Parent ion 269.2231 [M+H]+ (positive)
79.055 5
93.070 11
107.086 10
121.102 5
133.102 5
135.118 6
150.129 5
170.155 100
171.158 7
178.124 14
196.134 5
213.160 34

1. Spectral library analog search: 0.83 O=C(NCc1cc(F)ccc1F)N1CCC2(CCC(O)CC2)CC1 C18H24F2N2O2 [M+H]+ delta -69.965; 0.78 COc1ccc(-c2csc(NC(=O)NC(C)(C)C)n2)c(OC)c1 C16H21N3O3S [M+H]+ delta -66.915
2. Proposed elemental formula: C15H28N2O2
3. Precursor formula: C15H29N2O2+
4. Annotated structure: C12(CCC(O)CC1)CCN(C(=O)NC(C)(C)C)CC2
5. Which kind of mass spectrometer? Bruker timsTOF Pro 2
6. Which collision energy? 40 eV
7. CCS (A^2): 170.6
